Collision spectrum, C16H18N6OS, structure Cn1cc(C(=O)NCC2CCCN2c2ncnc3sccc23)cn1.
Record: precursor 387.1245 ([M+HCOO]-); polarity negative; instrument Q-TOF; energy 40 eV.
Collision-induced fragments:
124.050 : 34
150.013 : 100
170.082 : 6
259.068 : 3
341.118 : 66
